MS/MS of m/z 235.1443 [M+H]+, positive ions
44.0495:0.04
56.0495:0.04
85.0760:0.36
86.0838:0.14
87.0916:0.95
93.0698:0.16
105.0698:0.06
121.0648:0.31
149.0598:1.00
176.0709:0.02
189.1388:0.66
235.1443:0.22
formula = C13H18N2O2
precursor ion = C13H19N2O2+
fragments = 189.1388 C12H17N2+, 149.0598 C9H9O2+, 121.0648 C8H9O+, 87.0916 C4H11N2+, 85.0760 C4H9N2+
rdbe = 6
groups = carboxylic acid, secondary amine, tertiary amine, benzene ring, piperazine
smiles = Cc1cccc(C(C(=O)O)N2CCNCC2)c1
name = 2-(Piperazin-1-yl)-2-(m-tolyl)acetic acid
instrument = Orbitrap ID-X
collision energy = NCE 30
